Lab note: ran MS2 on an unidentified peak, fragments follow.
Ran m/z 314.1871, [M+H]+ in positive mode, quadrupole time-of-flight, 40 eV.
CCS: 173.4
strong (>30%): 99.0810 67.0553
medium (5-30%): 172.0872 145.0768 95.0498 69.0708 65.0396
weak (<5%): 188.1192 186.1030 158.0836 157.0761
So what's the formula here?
C18H23N3O2
Structure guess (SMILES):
COCC1(C(=O)N2CCN(c3ccccc3C#N)CC2)CCC1
